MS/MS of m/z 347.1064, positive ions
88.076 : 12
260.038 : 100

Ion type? [M+H]+. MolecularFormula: C17H18N2O4S. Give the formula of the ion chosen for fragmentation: C17H19N2O4S+. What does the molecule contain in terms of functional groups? amide, morpholine, furan, thiophene. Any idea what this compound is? N-[3-(morpholine-4-carbonyl)-4H,5H,6H-cyclopenta[b]thiophen-2-yl]furan-2-carboxamide. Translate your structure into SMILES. O=C(Nc1sc2c(c1C(=O)N1CCOCC1)CCC2)c1ccco1. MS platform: Bruker timsTOF Pro 2. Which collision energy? 20 eV. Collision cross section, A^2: 251.2.
